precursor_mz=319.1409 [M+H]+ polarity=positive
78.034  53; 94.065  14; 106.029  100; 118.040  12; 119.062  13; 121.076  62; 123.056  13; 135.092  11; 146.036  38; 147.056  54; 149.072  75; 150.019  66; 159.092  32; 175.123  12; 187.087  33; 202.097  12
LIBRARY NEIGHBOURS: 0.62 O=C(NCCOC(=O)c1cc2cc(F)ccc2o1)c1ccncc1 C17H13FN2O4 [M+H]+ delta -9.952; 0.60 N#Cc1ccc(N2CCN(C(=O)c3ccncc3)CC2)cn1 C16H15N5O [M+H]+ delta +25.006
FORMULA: C15H18N4O4
GROUPS: carboxylic acid; amide; pyridine
SMILES: CC(C)(C)c1noc(C(C)NC(=O)c2ccnc(C(=O)O)c2)n1
INSTRUMENT: Bruker timsTOF Pro 2
COLLISION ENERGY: 40 eV
CCS: 187.1
